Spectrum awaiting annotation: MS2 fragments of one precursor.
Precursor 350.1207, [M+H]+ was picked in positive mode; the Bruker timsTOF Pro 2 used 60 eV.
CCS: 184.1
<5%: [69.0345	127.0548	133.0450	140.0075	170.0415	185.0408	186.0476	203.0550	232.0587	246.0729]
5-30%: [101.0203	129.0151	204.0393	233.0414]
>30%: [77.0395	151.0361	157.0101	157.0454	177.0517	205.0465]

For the [M+H]+ case the neutral comes to 350.1207 - 1.0073 = 349.1134 Da.
Accurate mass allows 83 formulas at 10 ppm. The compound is C18H17F2NO4 (+2.5 ppm, 10 rings plus double bonds).
Product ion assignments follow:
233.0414 C13H7F2O2+, loss of C5H11NO2
205.0465 C12H7F2O+, loss of C6H11NO3
204.0393 C12H6F2O+, loss of C6H12NO3
177.0517 C11H7F2+, loss of C7H11NO4
157.0101 C7H3F2O2+, loss of C11H15NO2
129.0151 C6H3F2O+, loss of C12H15NO3
101.0203 C5H3F2+, loss of C13H15NO4
Fragment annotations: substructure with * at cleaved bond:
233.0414 *C(=O)c1cc(F)c(Oc2ccccc2)c(F)c1
205.0465 *c1cc(F)c(Oc2ccccc2)c(F)c1
204.0393 *c1cc(F)c(Oc2ccccc2)c(F)c1
157.0101 *Oc1c(F)cc(C(*)=O)cc1F
Compound: CN(C(=O)c1cc(F)c(Oc2ccccc2)c(F)c1)C1COCC1O; Formula: C18H17F2NO4
